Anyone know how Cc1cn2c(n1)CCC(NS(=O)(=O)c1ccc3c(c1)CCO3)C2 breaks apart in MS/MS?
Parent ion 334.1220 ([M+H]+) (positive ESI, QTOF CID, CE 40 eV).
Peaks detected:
{"peakList": [[334.1228,100,"C16H20N3O3S+"],[109.0766,94,"C6H9N2+"],[96.0689,92,"C5H8N2+"],[119.0499,51,"C8H7O+"],[122.0786,49],[135.0922,47,"C8H11N2+"],[183.0118,42,"C8H7O3S+"],[123.0922,36,"C7H11N2+"]]}
CCS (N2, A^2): 180.6
